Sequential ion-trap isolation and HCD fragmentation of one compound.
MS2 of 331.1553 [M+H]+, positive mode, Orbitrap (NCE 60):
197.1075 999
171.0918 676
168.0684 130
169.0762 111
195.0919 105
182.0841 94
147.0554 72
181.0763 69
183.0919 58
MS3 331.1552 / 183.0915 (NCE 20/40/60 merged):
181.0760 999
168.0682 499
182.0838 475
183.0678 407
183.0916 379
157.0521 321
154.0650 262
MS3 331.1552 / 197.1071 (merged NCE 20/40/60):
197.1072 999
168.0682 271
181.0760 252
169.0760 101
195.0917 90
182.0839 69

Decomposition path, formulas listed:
C20H19N4O+, minus C8H8N2O gives C12H11N2+
C20H19N4O+, minus C7H6N2O gives C13H13N2+
Formula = C20H18N4O
Smiles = n1cccc2ccc(C3CCN(c4nccc5occc45)CC3)nc12
